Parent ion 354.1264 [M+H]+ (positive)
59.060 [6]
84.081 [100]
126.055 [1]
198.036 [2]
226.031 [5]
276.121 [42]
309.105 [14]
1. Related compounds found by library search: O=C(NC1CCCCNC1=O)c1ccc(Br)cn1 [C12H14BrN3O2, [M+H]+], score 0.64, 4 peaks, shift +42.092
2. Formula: C16H17F2N3O4
3. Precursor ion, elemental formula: C16H18F2N3O4+
4. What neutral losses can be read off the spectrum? CH3NO (formamide (or NH3 + CO)) to 309.105
5. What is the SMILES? NC(=O)C1(NC(=O)CN2C(=O)C(F)(F)Oc3ccccc32)CCCC1
6. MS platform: Orbitrap ID-X
7. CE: NCE 20%
